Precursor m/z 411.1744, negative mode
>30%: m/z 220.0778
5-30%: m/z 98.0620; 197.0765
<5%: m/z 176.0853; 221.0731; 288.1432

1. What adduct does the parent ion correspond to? [M+HCOO]-
2. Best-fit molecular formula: C19H24F2N2O3
3. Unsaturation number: 8
4. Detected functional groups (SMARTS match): amide; benzene ring; piperidine; aryl fluoride
5. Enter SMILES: CNC(=O)C1CCN(C(=O)C2(c3ccc(F)cc3F)CCOCC2)CC1
6. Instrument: Bruker timsTOF Pro 2
7. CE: 40 eV
8. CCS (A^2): 192.7
